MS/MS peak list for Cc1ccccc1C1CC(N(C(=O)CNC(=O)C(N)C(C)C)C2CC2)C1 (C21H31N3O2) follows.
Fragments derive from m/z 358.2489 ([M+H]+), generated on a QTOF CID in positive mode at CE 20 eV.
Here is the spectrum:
72.0816 39 C4H10N+; 129.1026 42 C6H13N2O+; 145.1017 136 C11H13+; 157.0976 138 C7H13N2O2+; 202.1600 999 C14H20N+; 259.1812 567 C16H23N2O+; 358.2499 70 C21H32N3O2+
Collision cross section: 186.8
